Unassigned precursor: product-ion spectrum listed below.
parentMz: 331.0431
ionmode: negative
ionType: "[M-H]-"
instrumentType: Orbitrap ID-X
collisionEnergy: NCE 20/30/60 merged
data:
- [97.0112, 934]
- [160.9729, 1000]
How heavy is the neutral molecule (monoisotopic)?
332.0501
Formula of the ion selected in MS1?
C12H15N2O5S2-
Assign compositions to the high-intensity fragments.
160.9729 C5H5O2S2-; 97.0112 C5H5S-
Can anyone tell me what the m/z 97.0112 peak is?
C5H5S-
Lost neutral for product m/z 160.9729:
C7H10N2O3
Elemental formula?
C12H16N2O5S2
Ring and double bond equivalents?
6
Notes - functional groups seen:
carboxylic acid, amide, sulfonamide, pyrrolidine, thiophene
Please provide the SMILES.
C1(C(=O)NC)CCCN1S(=O)(=O)c1c(C)csc1C(=O)O
